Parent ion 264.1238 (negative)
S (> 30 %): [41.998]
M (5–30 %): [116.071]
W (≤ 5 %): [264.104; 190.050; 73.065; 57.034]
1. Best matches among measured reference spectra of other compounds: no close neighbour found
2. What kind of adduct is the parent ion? [M-H]-
3. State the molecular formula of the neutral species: C14H19NO4
4. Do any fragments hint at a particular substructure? 41.998 = cyanate
5. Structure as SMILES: CC(C)(C)OC(=O)NCC(C(=O)O)c1ccccc1
6. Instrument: Orbitrap ID-X, MSn scans merged into one pseudo-MS2
7. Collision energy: NCE 15/20/40/60 merged
